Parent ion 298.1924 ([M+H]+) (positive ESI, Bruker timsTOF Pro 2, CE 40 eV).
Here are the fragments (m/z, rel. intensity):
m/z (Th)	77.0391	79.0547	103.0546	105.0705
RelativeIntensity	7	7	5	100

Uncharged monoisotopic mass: 297.1841. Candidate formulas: C15H24FN3O2 (-0.4 ppm), C18H23N3O (+3.4 ppm), C13H29FNO3P (-6.0 ppm), C11H20FN9 (+8.6 ppm); 14 CHNOPSFCl formulas within 10 ppm. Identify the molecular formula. C18H23N3O. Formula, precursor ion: C18H24N3O+. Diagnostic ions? 77.0391 = phenyl. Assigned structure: Cc1cccc(Cn2nc(C(C)(C)C)c(CCC#N)c2O)c1.
